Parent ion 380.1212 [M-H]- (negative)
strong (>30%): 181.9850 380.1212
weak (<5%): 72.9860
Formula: C16H23N5O2S2
Precursor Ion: C16H22N5O2S2-
Fragments: 181.9850 C6H4N3S2-
Smiles: c1cscc1-c1nnc(NC(=O)NCC2CN(CC(C)C)CCO2)s1
Name: 1-{[4-(2-methylpropyl)morpholin-2-yl]methyl}-3-[5-(thiophen-3-yl)-1,3,4-thiadiazol-2-yl]urea
Instrument: Bruker timsTOF Pro 2
Collision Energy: stepped 20/40/60 eV
Ccs: 208.7
